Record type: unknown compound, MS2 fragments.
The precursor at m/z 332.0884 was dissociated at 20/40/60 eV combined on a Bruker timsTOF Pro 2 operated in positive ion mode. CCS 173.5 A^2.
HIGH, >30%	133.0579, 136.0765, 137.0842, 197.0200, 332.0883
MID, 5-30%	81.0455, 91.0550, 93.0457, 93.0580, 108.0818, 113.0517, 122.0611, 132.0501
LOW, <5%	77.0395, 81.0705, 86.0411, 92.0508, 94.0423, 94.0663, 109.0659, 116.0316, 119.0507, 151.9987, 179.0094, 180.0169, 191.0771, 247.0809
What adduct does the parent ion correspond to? [M+H]+. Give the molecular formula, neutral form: C13H15F2N3O3S. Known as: 1-(2,2-difluoroethyl)-N-(5-ethyl-2-hydroxyphenyl)-1H-pyrazole-4-sulfonamide. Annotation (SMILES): CCc1ccc(O)c(NS(=O)(=O)c2cnn(CC(F)F)c2)c1.
